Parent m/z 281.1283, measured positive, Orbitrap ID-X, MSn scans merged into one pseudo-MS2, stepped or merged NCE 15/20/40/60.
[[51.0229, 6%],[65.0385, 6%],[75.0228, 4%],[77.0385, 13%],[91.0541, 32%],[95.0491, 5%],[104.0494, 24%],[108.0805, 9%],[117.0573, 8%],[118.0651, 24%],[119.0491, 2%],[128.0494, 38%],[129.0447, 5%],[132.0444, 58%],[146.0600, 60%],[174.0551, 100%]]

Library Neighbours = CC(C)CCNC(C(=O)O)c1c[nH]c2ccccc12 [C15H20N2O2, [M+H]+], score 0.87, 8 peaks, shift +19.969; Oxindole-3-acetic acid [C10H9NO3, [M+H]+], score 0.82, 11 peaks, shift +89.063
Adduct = [M+H]+
Neutral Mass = 280.1212
Candidate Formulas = C17H16N2O2 (-0.6 ppm), C14H20ClF3 (+1.6 ppm), C12H16F4N2O (+4.1 ppm); 14 CHNOPSFCl formulas within 5 ppm
Formula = C17H16N2O2
Fragments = 174.0551 C10H8NO2+, 146.0600 C9H8NO+, 128.0494 C9H6N+, 104.0494 C7H6N+, 91.0541 C7H7+
Diagnostic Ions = 91.0541 = benzyl/tropylium; 77.0385 = phenyl
Smiles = O=C(O)C(NCc1ccccc1)c1c[nH]c2ccccc12
